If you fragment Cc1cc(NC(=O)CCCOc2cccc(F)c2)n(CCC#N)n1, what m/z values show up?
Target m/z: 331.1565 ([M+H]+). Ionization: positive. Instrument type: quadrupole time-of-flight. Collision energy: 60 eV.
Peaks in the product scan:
69.034 5 C4H5O+
81.045 21 C4H5N2+
95.030 10 C6H4F+
96.056 6 C4H6N3+
97.064 10
98.072 100 C4H8N3+
110.072 32
123.067 4
124.051 12 C5H6N3O+
125.040 10 C7H6FO+
134.072 7 C7H8N3+
151.099 5
CCS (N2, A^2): 176.8
